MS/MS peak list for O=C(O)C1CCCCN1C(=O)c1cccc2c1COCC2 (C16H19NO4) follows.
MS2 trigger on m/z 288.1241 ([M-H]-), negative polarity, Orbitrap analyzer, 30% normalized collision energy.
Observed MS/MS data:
{110.0606, 22}
{121.0289, 14}
{131.0496, 11}
{133.0653, 20}
{159.0445, 6}
{188.1072, 10}
{212.1074, 16}
{214.1230, 46}
{226.1230, 44}
{242.1179, 100}
{244.1335, 76}
{288.1236, 92}
